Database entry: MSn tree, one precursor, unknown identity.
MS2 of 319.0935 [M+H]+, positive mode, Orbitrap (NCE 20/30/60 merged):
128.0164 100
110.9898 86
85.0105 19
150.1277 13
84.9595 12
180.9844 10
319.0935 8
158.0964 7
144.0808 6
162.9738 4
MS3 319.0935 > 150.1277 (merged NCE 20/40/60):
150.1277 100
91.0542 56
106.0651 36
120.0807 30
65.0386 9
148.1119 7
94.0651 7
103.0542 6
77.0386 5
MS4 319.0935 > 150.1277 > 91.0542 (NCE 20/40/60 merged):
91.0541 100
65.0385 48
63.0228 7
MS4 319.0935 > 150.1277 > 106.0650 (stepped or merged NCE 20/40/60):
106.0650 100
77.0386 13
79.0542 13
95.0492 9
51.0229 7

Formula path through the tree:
C16H19N2OS2+ -(C6H3NOS2)-> C10H16N+ -(C3H9N)-> C7H7+
C16H19N2OS2+ -(C6H3NOS2)-> C10H16N+ -(C3H8)-> C7H8N+
- Formula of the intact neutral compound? C16H18N2OS2
- What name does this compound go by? N-(2-sec-butylphenyl)-N'-(2-thienylcarbonyl)thiourea
- Resolved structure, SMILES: CCC(C)c1ccccc1NC(=S)NC(=O)c1cccs1
